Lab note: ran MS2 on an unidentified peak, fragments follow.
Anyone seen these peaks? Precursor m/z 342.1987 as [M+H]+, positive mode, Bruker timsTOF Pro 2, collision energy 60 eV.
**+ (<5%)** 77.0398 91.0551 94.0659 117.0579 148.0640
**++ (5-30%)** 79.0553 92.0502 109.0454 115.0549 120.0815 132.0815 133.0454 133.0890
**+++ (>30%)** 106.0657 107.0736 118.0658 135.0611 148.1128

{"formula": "C20H24FN3O", "smiles": "Cc1cccnc1C(NC(=O)NC1CCc2cc(F)ccc21)C(C)C"}
